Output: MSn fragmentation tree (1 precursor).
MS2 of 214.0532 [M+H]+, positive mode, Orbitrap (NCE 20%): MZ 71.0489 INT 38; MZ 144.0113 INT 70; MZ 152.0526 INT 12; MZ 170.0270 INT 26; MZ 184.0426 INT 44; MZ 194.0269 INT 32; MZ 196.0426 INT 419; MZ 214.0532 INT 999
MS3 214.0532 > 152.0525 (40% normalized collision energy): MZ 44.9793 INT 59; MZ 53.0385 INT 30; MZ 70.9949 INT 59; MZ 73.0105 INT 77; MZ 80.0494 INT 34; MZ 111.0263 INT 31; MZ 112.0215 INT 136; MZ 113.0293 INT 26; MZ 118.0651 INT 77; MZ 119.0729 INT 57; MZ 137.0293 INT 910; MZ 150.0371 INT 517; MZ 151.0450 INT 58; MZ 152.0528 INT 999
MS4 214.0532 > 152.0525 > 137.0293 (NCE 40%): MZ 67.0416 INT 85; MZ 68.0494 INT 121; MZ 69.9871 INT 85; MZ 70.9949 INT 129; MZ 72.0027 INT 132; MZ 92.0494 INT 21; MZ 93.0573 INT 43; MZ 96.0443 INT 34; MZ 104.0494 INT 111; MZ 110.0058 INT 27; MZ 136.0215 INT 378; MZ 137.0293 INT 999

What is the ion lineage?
C9H12NO3S+ -(CH2O3)-> C8H10NS+ -(CH3)-> C7H7NS+
{"formula": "C9H11NO3S", "smiles": "Cc1nc(C2CCCO2)sc1C(=O)O", "name": "4-methyl-2-(oxolan-2-yl)-1,3-thiazole-5-carboxylic acid"}
